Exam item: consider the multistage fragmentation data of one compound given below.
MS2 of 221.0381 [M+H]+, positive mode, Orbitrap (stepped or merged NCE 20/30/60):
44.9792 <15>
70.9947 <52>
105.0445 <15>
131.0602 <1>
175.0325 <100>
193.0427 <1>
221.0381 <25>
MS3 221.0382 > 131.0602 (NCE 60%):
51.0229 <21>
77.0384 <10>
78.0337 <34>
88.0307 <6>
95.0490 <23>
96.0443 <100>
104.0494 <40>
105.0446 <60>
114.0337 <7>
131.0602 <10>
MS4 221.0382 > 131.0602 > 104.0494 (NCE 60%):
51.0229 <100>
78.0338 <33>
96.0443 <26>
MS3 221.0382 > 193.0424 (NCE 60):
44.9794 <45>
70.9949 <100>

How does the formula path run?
C10H9N2O2S+ -(CO)-> C9H9N2OS+
- Formula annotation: C10H8N2O2S
- Report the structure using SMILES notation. O=C(O)Cc1csc(-c2ccccn2)n1
